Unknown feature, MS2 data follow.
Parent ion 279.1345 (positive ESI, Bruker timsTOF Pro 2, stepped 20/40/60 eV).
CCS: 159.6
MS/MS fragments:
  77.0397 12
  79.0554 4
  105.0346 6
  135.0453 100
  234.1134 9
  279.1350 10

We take [M+H]+, so the intact neutral weighs 279.1345 - 1.0073 = 278.1272 Da.
Q: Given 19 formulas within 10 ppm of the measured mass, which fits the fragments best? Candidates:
C14H18N2O4 +2.0 ppm, 100%
C8H19N6O3P +5.7 ppm, 19%
C12H15FN6O -6.9 ppm, 93%
C14H19ClN4 -9.4 ppm, 93%
For C14H18N2O4, m/z 234.1134 corresponds to C13H16NO3+; C14H19ClN4 offers no such fragment.
Most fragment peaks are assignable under C14H18N2O4, so it is kept (+2.0 ppm, RDBE 7).
Reading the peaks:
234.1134 C13H16NO3+, loss of formamide (or NH3 + CO) (CH3NO)
135.0453 C8H7O2+, loss of C6H12N2O2
105.0346 C7H5O+, loss of C7H14N2O3
79.0554 C6H7+, loss of C8H12N2O4
77.0397 C6H5+, loss of C8H14N2O4; phenyl
Matched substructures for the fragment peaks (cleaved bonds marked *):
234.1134 *C1C(C)OCCN1Cc1cccc2c1OCO2
135.0453 *Cc1cccc2c1OCO2
Confirmed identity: (2R,3S)-4-[(1,3-dioxaindan-4-yl)methyl]-2-methylmorpholine-3-carboxamide, C14H18N2O4, CC1OCCN(Cc2cccc3c2OCO3)C1C(N)=O
